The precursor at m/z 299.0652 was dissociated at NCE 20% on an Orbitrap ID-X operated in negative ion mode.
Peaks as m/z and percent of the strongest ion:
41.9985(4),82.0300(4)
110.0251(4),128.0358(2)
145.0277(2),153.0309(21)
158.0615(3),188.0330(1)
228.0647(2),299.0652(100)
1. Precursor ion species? [M-H]-
2. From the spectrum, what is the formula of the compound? C13H11F3N2O3
3. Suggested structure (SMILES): O=C1CCC(NC(=O)c2ccccc2C(F)(F)F)C(=O)N1
